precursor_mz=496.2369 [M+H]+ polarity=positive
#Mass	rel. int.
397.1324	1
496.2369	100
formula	C26H33N5O3S
name	3-{5-[(4-METHYLPIPERIDIN-1-YL)SULFONYL]-1H-INDOL-1-YL}-1-[4-(PYRIDIN-2-YL)PIPERAZIN-1-YL]PROPAN-1-ONE
smiles	CC1CCN(S(=O)(=O)c2ccc3c(ccn3CCC(=O)N3CCN(c4ccccn4)CC3)c2)CC1
instrument	Orbitrap ID-X
collision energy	20% (normalized)
